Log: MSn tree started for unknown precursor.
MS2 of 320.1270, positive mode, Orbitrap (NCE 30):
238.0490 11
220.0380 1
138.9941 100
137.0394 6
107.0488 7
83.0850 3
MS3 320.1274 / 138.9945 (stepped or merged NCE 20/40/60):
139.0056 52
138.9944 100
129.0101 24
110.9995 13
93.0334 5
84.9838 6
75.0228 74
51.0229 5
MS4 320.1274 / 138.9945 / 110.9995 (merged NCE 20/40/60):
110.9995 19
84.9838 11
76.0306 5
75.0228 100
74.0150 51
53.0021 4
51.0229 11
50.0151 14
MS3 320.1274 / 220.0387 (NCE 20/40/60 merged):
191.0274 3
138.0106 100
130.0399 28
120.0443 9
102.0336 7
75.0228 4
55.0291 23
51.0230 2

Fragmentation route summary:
C15H19ClN5O+, minus C8H15N5 gives C7H4ClO+, minus CO gives C6H4Cl+
C15H19ClN5O+, minus C6H12O gives C9H7ClN5+
{"adduct": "[M+H]+", "formula": "C15H18ClN5O", "smiles": "c1cccc(C(=O)NCc2nnnn2C2CCCCC2)c1Cl"}
